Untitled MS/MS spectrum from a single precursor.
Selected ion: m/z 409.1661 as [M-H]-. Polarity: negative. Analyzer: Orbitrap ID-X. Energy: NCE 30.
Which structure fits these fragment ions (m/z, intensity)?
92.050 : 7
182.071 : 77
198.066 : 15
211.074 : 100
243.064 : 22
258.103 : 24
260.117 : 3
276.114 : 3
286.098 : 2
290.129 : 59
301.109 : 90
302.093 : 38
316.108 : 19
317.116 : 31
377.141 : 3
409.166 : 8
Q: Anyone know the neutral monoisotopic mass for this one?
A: 410.1743
Q: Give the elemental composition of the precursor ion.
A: C25H21N4O2-
Q: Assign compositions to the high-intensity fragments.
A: 317.116 C19H15N3O2-; 316.108 C19H14N3O2-; 302.093 C18H12N3O2-; 301.109 C18H13N4O-; 290.129 C18H16N3O-; 258.103 C17H12N3-; 211.074 C12H9N3O-; 182.071 C11H8N3-
Q: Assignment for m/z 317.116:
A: C19H15N3O2-
Q: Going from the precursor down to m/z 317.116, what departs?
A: C6H6N
Q: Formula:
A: C25H22N4O2
Q: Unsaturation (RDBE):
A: 17
Q: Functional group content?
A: amide, methoxy, aniline nitrogen, benzene ring, imidazole
Q: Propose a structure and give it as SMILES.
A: c1ccccc1NC(=O)C1=C(C)Nc2nc3ccccc3n2C1c1ccccc1OC
